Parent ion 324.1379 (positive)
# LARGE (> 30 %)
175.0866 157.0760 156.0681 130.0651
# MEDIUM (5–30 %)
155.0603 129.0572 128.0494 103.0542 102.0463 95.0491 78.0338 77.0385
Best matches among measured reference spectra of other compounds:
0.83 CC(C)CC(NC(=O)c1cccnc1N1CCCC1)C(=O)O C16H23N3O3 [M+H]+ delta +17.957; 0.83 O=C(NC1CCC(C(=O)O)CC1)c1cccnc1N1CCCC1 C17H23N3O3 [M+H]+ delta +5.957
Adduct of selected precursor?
[M+H]+
Neutral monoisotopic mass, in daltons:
323.1304
From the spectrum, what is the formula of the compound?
C15H21N3O3S
What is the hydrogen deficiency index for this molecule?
7
Which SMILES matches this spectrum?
c1(C(=O)N2CCC(S(C)(=O)=O)C2)cccnc1N1CCCC1
MS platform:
Orbitrap ID-X, MSn scans merged into one pseudo-MS2
Which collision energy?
merged NCE 20/30/40/60
